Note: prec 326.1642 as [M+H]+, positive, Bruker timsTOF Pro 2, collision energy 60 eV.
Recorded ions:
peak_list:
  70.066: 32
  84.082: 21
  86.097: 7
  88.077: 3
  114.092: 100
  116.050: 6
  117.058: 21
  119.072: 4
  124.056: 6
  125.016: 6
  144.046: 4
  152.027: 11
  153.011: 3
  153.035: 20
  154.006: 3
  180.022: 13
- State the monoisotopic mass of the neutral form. 325.1557
- formula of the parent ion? C16H25ClN3O2+
- Key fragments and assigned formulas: 180.022 C9H7ClNO+; 152.027 C8H7ClN+; 117.058 C8H7N+; 116.050 C8H6N+; 114.092 C6H12NO+; 86.097 C5H12N+; 84.082 C5H10N+; 70.066 C4H8N+
- Determine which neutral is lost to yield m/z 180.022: C7H18N2O
- Which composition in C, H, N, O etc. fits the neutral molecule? C16H24ClN3O2
- Give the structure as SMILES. CCN(C)C(=O)c1ccc(NCCN2CCOCC2)c(Cl)c1
